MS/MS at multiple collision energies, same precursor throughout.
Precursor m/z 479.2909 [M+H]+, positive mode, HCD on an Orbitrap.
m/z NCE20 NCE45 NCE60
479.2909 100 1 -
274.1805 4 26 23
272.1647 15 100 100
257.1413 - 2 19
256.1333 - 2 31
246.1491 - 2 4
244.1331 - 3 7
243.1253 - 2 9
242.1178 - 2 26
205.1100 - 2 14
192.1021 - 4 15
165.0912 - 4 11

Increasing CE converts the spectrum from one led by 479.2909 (C29H39N2O4+) to one led by 272.1647 (C17H22NO2+).
{"formula": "C29H38N2O4", "smiles": "CCC1CN2CCc3cc(OC)c(OC)cc3C2CC1CC1=NCCc2cc(OC)c(OC)cc21"}
